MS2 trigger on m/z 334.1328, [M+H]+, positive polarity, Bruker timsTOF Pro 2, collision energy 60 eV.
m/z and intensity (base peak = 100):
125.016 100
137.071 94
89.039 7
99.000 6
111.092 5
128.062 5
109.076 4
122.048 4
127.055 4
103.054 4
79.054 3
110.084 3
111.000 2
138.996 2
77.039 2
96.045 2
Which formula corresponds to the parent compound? C17H20ClN3O2
SMILES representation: C1CN(C(=O)c2c(C)nn(C)c2C)C(c2ccc(Cl)cc2)C1O
